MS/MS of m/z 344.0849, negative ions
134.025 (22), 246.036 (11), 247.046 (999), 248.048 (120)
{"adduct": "[M-H]-", "formula": "C17H13F2N3O3", "smiles": "Cc1noc(COc2ccc(NC(=O)c3ccc(F)c(F)c3)cc2)n1", "name": "3,4-difluoro-N-{4-[(3-methyl-1,2,4-oxadiazol-5-yl)methoxy]phenyl}benzamide", "instrument": "Bruker timsTOF Pro 2", "collision_energy": "20 eV", "ccs": "208.7"}
